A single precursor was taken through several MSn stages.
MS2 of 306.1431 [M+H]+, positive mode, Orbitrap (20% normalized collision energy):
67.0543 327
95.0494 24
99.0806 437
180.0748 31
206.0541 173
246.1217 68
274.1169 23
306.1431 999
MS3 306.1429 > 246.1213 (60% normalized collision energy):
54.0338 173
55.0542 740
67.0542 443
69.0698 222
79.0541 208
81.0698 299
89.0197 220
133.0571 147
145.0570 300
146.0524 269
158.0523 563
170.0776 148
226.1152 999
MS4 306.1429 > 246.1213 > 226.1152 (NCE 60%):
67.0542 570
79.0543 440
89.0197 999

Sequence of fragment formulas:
C13H19F3N3O2+ -(C2H4O2)-> C11H15F3N3+ -(FH)-> C11H14F2N3+
formula	C13H18F3N3O2
smiles	COCC1(C(=O)Nc2c(C)c(C(F)(F)F)nn2C)CCC1
